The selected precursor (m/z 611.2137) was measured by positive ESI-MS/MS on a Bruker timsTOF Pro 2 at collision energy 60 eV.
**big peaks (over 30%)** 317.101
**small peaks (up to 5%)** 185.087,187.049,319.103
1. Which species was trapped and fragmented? [2M+Na]+
2. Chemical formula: C16H14N4O2
3. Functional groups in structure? benzene ring
4. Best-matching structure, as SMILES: O=c1ccc(-c2ccccc2)nn1Cc1noc(C2CC2)n1
